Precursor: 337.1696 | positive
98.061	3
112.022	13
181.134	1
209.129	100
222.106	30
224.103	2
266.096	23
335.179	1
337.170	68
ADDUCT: [M+H]+
FORMULA: C16H24N4O2S
SMILES: Cc1csc(CNC(=O)C2CCCN(C(=O)N3CCCC3)C2)n1
INSTRUMENT: Bruker timsTOF Pro 2
COLLISION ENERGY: 20 eV
CCS: 182.4
